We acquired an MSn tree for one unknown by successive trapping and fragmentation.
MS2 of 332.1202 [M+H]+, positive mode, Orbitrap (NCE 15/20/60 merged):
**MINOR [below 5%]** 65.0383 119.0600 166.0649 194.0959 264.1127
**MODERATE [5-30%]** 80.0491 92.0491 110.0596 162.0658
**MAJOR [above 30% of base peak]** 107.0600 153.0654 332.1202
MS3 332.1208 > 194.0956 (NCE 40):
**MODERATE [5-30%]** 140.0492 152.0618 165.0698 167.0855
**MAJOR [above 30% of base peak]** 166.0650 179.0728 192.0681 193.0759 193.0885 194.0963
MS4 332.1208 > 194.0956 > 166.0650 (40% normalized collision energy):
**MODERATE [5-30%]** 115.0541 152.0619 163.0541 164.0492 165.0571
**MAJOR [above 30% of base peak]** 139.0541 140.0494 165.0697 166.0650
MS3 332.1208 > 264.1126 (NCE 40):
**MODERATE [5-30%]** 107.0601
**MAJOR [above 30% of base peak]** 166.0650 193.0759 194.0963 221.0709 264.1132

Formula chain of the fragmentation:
C17H16F2N3O2+ -(CH2F2O)-> C16H14N3O+
Formula: C17H15F2N3O2
Smiles: CC(NC(=O)c1ccc2cncn2c1)c1cccc(OC(F)F)c1
